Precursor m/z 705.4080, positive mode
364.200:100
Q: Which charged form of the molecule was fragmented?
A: [2M+Na]+
Q: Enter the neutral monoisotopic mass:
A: 341.2103
Q: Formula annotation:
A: C20H27N3O2
Q: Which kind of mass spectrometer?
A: Bruker timsTOF Pro 2
Q: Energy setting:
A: 20/40/60 eV combined
Q: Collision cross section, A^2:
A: 253.7
